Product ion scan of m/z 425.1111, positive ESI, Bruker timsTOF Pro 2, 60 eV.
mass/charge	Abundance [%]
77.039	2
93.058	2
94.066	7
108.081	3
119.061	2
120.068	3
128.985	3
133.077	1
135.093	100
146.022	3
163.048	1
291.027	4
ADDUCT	[M+H]+
FORMULA	C18H16ClF3N6O
SMILES	Cn1ncc2c1CCCC2Nc1cnn(-c2ccc(C(F)(F)F)cn2)c(=O)c1Cl
